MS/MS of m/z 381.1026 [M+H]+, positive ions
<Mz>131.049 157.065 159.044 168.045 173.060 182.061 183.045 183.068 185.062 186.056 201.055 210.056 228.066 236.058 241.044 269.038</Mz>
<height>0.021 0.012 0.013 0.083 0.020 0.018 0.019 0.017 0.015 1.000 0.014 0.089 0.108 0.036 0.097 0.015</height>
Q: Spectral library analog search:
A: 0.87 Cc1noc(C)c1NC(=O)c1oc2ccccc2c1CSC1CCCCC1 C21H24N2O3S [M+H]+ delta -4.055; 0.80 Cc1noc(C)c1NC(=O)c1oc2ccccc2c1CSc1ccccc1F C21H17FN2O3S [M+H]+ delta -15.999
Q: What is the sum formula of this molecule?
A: C19H16N4O3S
Q: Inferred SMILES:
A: n1cccnc1SCc1c(C(=O)Nc2c(C)noc2C)oc2ccccc12
Q: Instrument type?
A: Bruker timsTOF Pro 2
Q: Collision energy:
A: 40 eV
Q: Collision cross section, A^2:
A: 191.5
